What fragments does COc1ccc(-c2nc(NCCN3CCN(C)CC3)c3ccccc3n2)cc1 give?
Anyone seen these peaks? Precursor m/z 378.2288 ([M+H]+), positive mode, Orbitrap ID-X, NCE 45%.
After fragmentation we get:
m/z:70.0647; relInt:0.192; ann:C4H8N+
m/z:84.0803; relInt:0.201; ann:C5H10N+
m/z:98.0834; relInt:0.033; ann:C5H10N2+
m/z:127.1225; relInt:0.902; ann:C7H15N2+
m/z:235.0865; relInt:0.024; ann:C15H11N2O+
m/z:237.1022; relInt:0.034; ann:C15H13N2O+
m/z:263.1055; relInt:0.037; ann:C16H13N3O+
m/z:278.1291; relInt:1.000; ann:C17H16N3O+
m/z:322.0986; relInt:0.069
